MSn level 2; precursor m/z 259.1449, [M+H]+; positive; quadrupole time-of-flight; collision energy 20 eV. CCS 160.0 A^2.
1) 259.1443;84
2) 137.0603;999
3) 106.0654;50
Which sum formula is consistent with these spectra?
C15H18N2O2
Assigned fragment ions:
137.0603 C8H9O2+; 106.0654 C7H8N+
Suggested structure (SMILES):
Cc1oc(C)c(C(=O)NC(C)c2ccccn2)c1C
Compound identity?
2,4,5-trimethyl-N-[1-(pyridin-2-yl)ethyl]furan-3-carboxamide
